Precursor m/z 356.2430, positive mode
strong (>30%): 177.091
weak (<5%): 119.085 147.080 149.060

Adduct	[M+NH4]+
Candidate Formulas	C13H23FN10 (+0.2 ppm), C19H30O5 (-0.4 ppm), C12H27FN6O4 (+4.1 ppm); 13 CHNOPSFCl formulas within 5 ppm
Formula	C19H30O5
Rdbe	5
Smiles	CCCCOCCOCCOCc1cc2c(cc1CCC)OCO2
Name	Piperonyl butoxide
Instrument	Orbitrap ID-X
Collision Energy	NCE 20%
